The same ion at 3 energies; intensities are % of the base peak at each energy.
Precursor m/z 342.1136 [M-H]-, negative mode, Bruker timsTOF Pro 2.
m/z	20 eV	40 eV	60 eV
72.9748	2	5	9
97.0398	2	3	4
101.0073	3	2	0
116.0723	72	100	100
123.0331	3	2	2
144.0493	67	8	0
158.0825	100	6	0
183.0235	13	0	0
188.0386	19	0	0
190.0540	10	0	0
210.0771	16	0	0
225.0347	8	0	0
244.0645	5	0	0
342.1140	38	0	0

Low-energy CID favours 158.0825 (C7H12NO3-), whereas high-energy CID favours 116.0723 (C5H10NO2-).
Question: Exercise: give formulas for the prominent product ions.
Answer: 188.0386 C7H10NO3S-, 183.0235 C7H7N2O2S-, 158.0825 C7H12NO3-, 144.0493 C6H10NOS-, 116.0723 C5H10NO2-
Question: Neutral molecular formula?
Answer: C14H21N3O5S
Question: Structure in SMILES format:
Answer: Cc1cc(NC(=O)C(C)SCC(=O)NC(C(=O)O)C(C)C)no1
